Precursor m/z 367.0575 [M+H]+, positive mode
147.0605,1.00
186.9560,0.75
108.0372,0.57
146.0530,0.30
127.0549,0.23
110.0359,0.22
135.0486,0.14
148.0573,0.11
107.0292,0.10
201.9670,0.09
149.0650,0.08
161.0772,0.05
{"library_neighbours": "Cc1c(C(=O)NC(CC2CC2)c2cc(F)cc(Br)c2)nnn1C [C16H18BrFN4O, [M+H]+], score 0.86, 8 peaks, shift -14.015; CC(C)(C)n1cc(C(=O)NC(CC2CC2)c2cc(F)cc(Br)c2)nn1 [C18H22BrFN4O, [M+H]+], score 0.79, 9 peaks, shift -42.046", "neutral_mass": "366.0492", "formula": "C15H16BrFN4O", "fragments": "201.9670 C7H6BrFN+, 186.9560 C7H5BrF+, 161.0772 C11H10F+", "rdbe": "9", "smiles": "Cc1n[nH]nc1C(=O)NC(CC1CC1)c1cc(F)cc(Br)c1", "instrument": "Bruker timsTOF Pro 2", "collision_energy": "60 eV", "ccs": "179.8"}
